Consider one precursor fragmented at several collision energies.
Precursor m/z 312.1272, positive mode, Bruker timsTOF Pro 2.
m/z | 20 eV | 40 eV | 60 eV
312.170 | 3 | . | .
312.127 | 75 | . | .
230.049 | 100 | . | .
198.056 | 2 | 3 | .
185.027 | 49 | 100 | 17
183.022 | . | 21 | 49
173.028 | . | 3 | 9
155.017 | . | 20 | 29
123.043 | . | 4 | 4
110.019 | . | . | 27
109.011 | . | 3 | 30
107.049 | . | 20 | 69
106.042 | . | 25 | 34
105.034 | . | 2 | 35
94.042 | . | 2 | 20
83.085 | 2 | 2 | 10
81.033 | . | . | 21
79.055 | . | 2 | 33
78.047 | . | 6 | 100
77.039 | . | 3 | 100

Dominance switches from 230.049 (C9H12NO4S+) to 77.039 (C6H5+) across the collision energy range.
In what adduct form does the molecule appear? [M+H]+. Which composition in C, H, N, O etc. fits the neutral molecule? C15H21NO4S. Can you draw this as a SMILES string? CS(=O)(=O)c1ccc(OCC(=O)NC2CCCCC2)cc1.
